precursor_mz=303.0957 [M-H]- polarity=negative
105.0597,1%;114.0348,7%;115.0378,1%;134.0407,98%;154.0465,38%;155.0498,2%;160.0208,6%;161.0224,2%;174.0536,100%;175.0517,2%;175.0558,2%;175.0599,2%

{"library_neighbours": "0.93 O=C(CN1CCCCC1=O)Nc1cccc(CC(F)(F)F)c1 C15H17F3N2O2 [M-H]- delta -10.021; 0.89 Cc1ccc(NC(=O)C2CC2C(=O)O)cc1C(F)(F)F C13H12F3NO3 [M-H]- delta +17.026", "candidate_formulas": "C13H15F3N2O3 (-1.6 ppm), C12H21N2O3PS (+6.3 ppm), C8H22Cl2N6S (+8.6 ppm), C22H12N2 (+9.6 ppm); 49 CHNOPSFCl formulas within 10 ppm", "formula": "C13H15F3N2O3", "rdbe": "6", "groups": "amide, alcohol, benzene ring, trifluoromethyl", "smiles": "CN(CCO)C(=O)C(=O)Nc1cccc(CC(F)(F)F)c1", "instrument": "Bruker timsTOF Pro 2", "collision_energy": "60 eV", "ccs": "167.9"}
